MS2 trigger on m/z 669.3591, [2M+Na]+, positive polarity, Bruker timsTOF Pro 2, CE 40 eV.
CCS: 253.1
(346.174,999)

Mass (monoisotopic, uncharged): 323.1845
Proposed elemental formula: C16H25N3O4
